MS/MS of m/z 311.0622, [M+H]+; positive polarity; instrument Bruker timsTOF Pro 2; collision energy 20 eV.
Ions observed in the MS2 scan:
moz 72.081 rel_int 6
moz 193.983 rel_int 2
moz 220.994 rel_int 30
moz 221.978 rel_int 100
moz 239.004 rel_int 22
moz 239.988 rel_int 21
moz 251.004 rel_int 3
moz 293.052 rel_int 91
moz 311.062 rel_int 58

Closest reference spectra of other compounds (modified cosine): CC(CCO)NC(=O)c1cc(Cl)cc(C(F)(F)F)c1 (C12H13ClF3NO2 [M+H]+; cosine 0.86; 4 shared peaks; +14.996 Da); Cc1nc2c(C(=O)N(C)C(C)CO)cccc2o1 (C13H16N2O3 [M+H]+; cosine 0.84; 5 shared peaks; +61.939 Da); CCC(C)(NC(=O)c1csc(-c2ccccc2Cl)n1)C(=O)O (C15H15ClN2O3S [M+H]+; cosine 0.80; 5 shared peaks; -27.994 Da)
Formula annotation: C14H15ClN2O2S
Identify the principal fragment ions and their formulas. 293.052 C14H14ClN2OS+, 251.004 C11H8ClN2OS+, 239.004 C10H8ClN2OS+, 221.978 C10H5ClNOS+, 220.994 C10H6ClN2S+, 72.081 C4H10N+
Identify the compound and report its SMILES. CCC(CO)NC(=O)c1csc(-c2ccc(Cl)cc2)n1
Compound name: 2-(4-chlorophenyl)-N-(1-hydroxybutan-2-yl)-1,3-thiazole-4-carboxamide
